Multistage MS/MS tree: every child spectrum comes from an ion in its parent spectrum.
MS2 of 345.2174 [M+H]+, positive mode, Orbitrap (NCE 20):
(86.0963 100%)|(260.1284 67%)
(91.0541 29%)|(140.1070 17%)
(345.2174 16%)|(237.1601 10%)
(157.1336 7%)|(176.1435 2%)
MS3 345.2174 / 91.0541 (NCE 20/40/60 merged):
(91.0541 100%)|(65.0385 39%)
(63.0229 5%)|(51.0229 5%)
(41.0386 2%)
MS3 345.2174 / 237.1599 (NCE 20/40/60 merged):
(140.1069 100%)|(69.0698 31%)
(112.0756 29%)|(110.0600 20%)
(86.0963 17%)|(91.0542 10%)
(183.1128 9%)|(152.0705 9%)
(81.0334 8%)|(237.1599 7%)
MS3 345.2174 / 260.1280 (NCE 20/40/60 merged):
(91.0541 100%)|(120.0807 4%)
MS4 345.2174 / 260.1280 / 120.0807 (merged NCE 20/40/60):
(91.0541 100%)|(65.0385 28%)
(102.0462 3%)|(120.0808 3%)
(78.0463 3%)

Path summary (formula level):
C20H29N2O3+, minus C13H22N2O3 gives C7H7+
C20H29N2O3+, minus C7H8O gives C13H21N2O2+
C20H29N2O3+, minus C5H11N gives C15H18NO3+, minus C7H8O3 gives C8H10N+
Formula: C20H28N2O3
Name: 3-(benzyloxy)-N-[3-oxo-3-(piperidin-1-yl)propyl]cyclobutane-1-carboxamide
Smiles: O=C(NCCC(=O)N1CCCCC1)C1CC(OCc2ccccc2)C1
